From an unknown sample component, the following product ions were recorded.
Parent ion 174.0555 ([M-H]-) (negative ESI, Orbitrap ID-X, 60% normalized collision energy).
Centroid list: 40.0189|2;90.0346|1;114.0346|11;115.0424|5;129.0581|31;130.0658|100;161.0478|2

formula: C10H9NO2
name: 7-methyl-1H-indole-2-carboxylic acid
smiles: c1ccc(C)c2[nH]c(C(=O)O)cc12
